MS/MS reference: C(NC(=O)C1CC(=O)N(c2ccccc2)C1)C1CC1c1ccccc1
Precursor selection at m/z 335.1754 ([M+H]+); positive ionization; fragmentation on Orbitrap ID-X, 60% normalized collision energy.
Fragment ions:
s (over 30%): 91.0538 106.0647. m (5 to 30%): 79.0538 116.0616 129.0694 131.0851 160.0753. w (up to 5%): 95.0488 103.0539 104.0492 115.0539 132.0440 132.0804.
